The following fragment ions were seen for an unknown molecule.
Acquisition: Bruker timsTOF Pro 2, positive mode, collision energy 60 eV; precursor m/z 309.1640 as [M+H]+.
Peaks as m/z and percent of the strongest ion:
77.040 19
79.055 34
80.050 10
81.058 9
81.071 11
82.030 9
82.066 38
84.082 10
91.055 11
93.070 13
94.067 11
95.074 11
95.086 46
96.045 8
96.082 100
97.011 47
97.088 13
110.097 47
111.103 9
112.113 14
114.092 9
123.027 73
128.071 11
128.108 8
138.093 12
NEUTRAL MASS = 308.1558
PRECURSOR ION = C16H25N2O2S+
FRAGMENTS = 123.027 C7H7S+; 97.011 C5H5S+; 96.082 C6H10N+
FORMULA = C16H24N2O2S
RDBE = 6
GROUPS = methoxy, urea, piperidine, thiophene
SMILES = COC1CCN(C(=O)NC2CC2c2ccsc2)CC1(C)C
